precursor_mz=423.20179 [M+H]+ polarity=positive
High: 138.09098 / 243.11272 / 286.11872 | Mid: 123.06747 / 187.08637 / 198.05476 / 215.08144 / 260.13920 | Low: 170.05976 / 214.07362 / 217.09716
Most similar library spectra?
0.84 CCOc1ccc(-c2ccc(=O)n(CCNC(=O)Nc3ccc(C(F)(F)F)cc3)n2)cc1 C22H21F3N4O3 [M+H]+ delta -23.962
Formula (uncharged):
C23H26N4O4
Annotated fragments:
286.11872 C15H16N3O3+; 260.13920 C14H18N3O2+; 243.11272 C14H15N2O2+; 215.08144 C12H11N2O2+; 214.07362 C12H10N2O2+; 198.05476 C12H8NO2+; 187.08637 C11H11N2O+; 138.09098 C8H12NO+
Contained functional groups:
methoxy; urea; benzene ring
Can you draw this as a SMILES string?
CCOc1ccc(-c2ccc(=O)n(CCNC(=O)Nc3cc(C)ccc3OC)n2)cc1
Which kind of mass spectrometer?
Orbitrap ID-X
CE:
stepped or merged NCE 15/20/60
